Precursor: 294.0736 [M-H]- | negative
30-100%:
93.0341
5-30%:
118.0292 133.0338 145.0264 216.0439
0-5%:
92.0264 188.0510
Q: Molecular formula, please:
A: C15H12F3NO2
Q: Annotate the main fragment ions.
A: 145.0264 C7H4F3-, 118.0292 C7H4NO-, 93.0341 C6H5O-
Q: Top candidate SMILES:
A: O=C(NCc1ccc(C(F)(F)F)cc1)c1ccccc1O
Q: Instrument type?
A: Bruker timsTOF Pro 2
Q: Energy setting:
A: 60 eV
Q: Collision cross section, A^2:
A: 175.3
